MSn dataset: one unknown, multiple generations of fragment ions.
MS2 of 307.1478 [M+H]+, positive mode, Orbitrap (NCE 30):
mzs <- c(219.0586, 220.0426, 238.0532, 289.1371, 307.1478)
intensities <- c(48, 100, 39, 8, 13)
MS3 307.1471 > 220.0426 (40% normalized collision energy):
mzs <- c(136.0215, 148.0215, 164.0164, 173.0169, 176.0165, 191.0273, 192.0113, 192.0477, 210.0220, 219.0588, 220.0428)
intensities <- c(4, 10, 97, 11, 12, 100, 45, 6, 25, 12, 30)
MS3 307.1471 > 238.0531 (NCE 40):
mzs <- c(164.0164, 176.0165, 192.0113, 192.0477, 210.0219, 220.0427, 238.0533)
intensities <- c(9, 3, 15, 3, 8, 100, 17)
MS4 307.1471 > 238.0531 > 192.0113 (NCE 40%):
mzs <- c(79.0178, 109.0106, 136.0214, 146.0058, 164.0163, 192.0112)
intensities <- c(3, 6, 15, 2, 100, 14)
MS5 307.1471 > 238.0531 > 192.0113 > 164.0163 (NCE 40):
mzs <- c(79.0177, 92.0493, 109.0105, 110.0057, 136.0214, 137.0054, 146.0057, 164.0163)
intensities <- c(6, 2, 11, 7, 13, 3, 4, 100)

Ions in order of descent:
C16H23N2O2S+ -(C5H13N)-> C11H10NO2S+
formula: C16H22N2O2S
smiles: CCn1ccc2sc(C)c(C(=O)NCCC(C)C)c2c1=O
